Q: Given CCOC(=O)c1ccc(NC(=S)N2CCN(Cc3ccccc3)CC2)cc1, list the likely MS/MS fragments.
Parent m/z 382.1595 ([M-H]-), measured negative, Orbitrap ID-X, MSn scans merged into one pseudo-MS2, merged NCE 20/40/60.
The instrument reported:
57.9753 (46, CNS-), 91.0428 (100, C6H5N-), 92.0506 (29, C6H6N-), 135.0324 (69, C7H5NO2-), 136.0402 (17, C7H6NO2-), 164.0713 (71, C9H10NO2-), 382.1588 (94, C21H24N3O2S-)
